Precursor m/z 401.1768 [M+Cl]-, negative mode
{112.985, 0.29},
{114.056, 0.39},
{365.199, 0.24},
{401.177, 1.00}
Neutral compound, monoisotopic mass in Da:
366.2067
Which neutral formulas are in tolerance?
C20H31ClN2O2 (0.0 ppm), C18H27FN4O3 (+1.9 ppm), C16H32FN2O4P (-2.7 ppm), C17H32ClFN2O3 (-3.1 ppm), C18H36ClO3P (-4.5 ppm); 19 CHNOPSFCl formulas within 5 ppm
What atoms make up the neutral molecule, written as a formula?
C18H27FN4O3
From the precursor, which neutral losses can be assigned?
ClH (hydrogen chloride) to 365.199
Structural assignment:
CC(=O)N1CCCN(c2ccc(F)cc2NC(=O)NC(C)(C)CO)CC1
MS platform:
Orbitrap ID-X
Energy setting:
NCE 20%
